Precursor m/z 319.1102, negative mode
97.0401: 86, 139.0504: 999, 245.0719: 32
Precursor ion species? [M-H]-. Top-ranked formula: C16H17FN2O4. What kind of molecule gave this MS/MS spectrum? Benzenoids > Benzene and substituted derivatives > Halobenzenes. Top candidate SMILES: c12[nH][nH]c(=O)c1C(c1cccc(F)c1)C(C(=O)OC)C(C)(O)C2. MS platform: Orbitrap ID-X. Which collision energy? NCE 30%.
